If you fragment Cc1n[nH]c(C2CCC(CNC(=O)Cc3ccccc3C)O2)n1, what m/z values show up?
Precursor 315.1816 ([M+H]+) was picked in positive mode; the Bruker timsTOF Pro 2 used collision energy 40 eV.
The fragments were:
large (>30%)	148.088 [C8H10N3+],105.070 [C8H9+],166.098 [C8H12N3O+]
medium (5-30%)	122.072 [C6H8N3+],183.125 [C8H15N4O+],165.114 [C8H13N4+],136.087 [C7H10N3+],112.051 [C4H6N3O+],138.103 [C7H12N3+],110.072 [C5H8N3+],84.056 [C3H6N3+],124.088 [C6H10N3+]
small (<5%)	107.061 [C6H7N2+]
CCS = 176.3
